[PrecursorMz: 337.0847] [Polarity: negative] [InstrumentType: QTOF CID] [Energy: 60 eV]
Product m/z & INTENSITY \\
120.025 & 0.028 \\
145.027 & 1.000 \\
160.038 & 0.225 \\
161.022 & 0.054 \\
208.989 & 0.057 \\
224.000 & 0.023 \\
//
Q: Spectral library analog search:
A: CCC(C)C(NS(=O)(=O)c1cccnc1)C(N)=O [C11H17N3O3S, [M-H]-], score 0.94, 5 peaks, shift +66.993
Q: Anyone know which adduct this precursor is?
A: [M-H]-
Q: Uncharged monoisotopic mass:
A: 338.0912
Q: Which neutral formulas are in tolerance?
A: C13H17F3N2O3S (+2.3 ppm), C11H19F5N2S2 (+2.9 ppm), C7H18Cl2F2N8O (-8.6 ppm), C12H16F6O4 (-9.8 ppm); 97 CHNOPSFCl formulas within 10 ppm
Q: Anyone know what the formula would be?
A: C13H17F3N2O3S
Q: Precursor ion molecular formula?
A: C13H16F3N2O3S-
Q: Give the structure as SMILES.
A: c1ccc(C(F)(F)F)cc1S(=O)(=O)NC(C(N)=O)C(C)CC
